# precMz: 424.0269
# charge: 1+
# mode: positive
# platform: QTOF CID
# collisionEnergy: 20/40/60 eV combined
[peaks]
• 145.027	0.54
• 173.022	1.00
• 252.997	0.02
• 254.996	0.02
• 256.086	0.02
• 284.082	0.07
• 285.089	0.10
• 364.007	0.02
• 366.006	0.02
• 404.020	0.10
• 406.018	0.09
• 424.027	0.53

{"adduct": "[M+H]+", "formula": "C18H13BrF3N3O", "smiles": "O=C(Nc1cc(C)nn1-c1cccc(Br)c1)c1ccccc1C(F)(F)F"}
